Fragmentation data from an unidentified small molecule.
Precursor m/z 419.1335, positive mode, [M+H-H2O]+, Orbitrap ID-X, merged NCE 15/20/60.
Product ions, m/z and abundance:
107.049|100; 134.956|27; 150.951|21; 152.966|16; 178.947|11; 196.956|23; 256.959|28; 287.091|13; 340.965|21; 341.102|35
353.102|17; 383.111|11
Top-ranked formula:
C21H24O10
Class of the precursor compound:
Phenylpropanoids and polyketides > Linear 1,3-diarylpropanoids
What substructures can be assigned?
ketone; phenol; alcohol; benzene ring
Identify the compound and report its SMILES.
O=C(CCc1ccc(O)cc1)c1c(O)cc(O)c(C2OC(CO)C(O)C(O)C2O)c1O
Compound:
Nothofagin
Which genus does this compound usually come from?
Aspalathus
